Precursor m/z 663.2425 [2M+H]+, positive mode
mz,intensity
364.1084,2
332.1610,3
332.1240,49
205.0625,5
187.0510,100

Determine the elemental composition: C16H17N3O5. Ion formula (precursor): C32H35N6O10+. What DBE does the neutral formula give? 10. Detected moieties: carboxylic acid, amide, benzene ring, morpholine. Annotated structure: Cc1noc(-c2ccccc2C(=O)N2CCOC(CC(=O)O)C2)n1. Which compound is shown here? 2-{4-[2-(3-methyl-1,2,4-oxadiazol-5-yl)benzoyl]morpholin-2-yl}acetic acid. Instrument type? Bruker timsTOF Pro 2. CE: 40 eV. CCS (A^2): 234.5.
